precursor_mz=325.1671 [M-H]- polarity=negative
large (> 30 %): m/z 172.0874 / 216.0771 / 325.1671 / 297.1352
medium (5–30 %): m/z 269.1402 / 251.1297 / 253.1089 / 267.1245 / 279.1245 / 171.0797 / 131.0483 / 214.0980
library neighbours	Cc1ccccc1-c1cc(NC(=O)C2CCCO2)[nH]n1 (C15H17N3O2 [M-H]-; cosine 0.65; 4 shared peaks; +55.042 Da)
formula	C18H22N4O2
precursor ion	C18H21N4O2-
neutral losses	C2H4 (ethylene) to 297.1352
groups	amide, pyridine, morpholine, imidazole
smiles	O=C(c1ccnc2nc(CC3CC3)[nH]c12)N1CCOCC12CCC2
instrument	Orbitrap ID-X
collision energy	NCE 45
